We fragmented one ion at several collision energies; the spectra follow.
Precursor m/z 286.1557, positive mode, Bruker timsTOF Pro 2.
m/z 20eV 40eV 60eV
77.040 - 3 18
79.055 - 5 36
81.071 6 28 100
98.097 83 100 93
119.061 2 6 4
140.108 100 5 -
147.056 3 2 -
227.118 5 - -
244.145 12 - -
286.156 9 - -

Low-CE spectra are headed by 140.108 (C8H14NO+); high-CE spectra are headed by 81.071 (C6H9+).
1. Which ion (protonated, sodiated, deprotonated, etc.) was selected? [M+H]+
2. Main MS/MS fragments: 244.145 C14H18N3O+, 140.108 C8H14NO+, 98.097 C6H12N+, 81.071 C6H9+, 79.055 C6H7+, 77.040 C6H5+
3. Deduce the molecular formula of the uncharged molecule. C16H19N3O2
4. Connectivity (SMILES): CC(=O)NC(c1nc(-c2ccccc2)no1)C1CCCC1
